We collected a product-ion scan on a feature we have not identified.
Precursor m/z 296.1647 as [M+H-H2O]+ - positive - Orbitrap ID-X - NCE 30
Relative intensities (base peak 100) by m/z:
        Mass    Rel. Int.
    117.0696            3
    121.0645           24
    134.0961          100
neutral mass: 313.1678
precursor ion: C19H22NO2+
fragments: 134.0961 C9H12N+; 121.0645 C8H9O+
diagnostic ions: 121.0645 = methoxybenzyl
formula: C19H23NO3
rdbe: 9
groups: amide, alcohol, methoxy, benzene ring
smiles: COc1ccc(CCC(=O)NCC(C)(O)c2ccccc2)cc1
